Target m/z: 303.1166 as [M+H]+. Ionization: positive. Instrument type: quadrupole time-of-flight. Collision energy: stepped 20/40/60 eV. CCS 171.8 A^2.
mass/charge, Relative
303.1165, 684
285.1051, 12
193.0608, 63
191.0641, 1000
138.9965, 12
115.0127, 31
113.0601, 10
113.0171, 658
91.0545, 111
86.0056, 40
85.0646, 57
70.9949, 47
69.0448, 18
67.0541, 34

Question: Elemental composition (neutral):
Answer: C16H18N2O2S
Question: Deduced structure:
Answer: c1(Cc2csc(NC(=O)C3CCOCC3)n2)ccccc1
